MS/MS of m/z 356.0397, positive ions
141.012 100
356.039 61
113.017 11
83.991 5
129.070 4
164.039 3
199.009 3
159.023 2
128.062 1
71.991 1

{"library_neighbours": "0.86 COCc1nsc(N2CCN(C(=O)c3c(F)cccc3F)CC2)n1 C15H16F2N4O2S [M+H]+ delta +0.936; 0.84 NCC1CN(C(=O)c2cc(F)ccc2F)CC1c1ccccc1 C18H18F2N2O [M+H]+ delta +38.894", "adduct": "[M+H]+", "formula": "C15H15Cl2N3OS", "fragments": "141.012 C5H5N2OS+, 113.017 C4H5N2S+, 83.991 C3H2NS+", "smiles": "c1(Cl)cc2c(cc1Cl)C(C)N(C(=O)c1csc(NC)n1)CC2", "instrument": "Bruker timsTOF Pro 2", "collision_energy": "20/40/60 eV combined"}
